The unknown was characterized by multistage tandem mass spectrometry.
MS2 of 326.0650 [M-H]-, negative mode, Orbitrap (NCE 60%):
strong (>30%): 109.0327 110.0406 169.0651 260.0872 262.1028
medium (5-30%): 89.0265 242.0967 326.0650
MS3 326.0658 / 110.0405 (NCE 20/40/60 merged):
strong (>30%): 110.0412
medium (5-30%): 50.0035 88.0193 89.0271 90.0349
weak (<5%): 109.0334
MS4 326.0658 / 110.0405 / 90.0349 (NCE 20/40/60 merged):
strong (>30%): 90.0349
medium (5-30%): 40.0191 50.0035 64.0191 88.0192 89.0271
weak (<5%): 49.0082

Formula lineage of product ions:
C18H13FNO2S-, minus C12H8O2S gives C6H5FN-, minus FH gives C6H4N-
Q: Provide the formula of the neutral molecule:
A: C18H14FNO2S
Q: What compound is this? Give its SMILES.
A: O=S(=O)(Nc1cccc(F)c1)c1ccc(-c2ccccc2)cc1
